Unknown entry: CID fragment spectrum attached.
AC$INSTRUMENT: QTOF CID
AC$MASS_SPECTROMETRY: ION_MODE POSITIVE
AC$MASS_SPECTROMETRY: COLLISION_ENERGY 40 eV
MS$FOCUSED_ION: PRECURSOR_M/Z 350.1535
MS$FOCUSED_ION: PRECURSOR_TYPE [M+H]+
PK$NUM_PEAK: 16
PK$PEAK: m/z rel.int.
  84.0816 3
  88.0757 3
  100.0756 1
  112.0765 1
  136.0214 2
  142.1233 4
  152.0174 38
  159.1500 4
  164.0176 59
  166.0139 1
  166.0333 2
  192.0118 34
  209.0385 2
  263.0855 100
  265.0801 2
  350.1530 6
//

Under [M+H]+, neutral M equals 350.1535 - 1.0073 = 349.1462 Da.
Neutral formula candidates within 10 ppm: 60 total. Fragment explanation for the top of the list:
C17H23N3O3S +0.6 ppm, 98%
C12H24ClN7OS +3.1 ppm, 75%
C11H24N7O2PS +3.6 ppm, 98%
C10H20FN9O2S +5.0 ppm, 86%
Result: C17H23N3O3S (+0.6 ppm, RDBE 8). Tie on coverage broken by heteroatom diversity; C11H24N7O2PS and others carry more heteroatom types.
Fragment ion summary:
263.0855 C13H15N2O2S+, loss of morpholine (C4H9NO)
192.0118 C9H6NO2S+, loss of C8H18N2O
164.0176 C8H6NOS+, loss of C9H18N2O2
159.1500 C8H19N2O+, loss of C9H5NO2S
152.0174 C7H6NOS+, loss of C10H18N2O2
142.1233 C8H16NO+, loss of C9H8N2O2S
It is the C17H23N3O3S compound drawn as CC(C)(CNC(=O)Cn1ccc(=O)c2sccc21)N1CCOCC1.
